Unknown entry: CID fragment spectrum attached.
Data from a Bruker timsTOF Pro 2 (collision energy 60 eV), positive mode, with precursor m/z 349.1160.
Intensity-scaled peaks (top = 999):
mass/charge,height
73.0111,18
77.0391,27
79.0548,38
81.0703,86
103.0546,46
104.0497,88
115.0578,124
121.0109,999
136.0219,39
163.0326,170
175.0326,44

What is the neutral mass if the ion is [M+H]+? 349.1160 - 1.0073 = 348.1087 Da.
Elemental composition C16H20N4OS2 (+2.5 ppm, RDBE 9), picked from 98 formulas within 10 ppm.
Assigned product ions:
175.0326 C9H7N2S+, loss of C7H14N2OS
163.0326 C8H7N2S+, loss of C8H14N2OS
115.0578 C6H11S+, loss of C10H10N4OS
81.0703 C6H9+, loss of C10H12N4OS2
79.0548 C6H7+, loss of C10H14N4OS2
Possible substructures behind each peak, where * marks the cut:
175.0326 *Cc1nnc(-c2ccccc2)s1
163.0326 *c1nnc(-c2ccccc2)s1
115.0578 *CC1(C)CCCS1
79.0548 *c1ccccc1
The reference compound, CC1(CNC(=O)NCc2nnc(-c3ccccc3)s2)CCCS1, has the formula C16H20N4OS2.
Stereochemistry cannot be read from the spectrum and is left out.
